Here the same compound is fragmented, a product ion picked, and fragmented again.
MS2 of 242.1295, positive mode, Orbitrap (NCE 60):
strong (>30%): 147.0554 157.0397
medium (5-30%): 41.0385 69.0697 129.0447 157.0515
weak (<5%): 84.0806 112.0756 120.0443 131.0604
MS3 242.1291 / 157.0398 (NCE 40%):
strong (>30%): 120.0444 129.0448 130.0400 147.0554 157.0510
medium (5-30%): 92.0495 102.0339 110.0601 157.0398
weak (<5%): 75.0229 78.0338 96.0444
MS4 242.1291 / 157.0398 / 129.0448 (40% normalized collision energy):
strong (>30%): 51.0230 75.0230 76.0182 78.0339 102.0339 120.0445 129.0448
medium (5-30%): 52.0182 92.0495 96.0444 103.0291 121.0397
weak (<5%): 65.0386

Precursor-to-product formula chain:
C14H16N3O+, minus C5H11N gives C9H5N2O+, minus CO gives C8H5N2+
Identify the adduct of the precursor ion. [M+H]+. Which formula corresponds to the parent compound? C14H15N3O. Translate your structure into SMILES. O=C(c1ccc2nccnc2c1)N1CCCCC1. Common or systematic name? Ampalex.
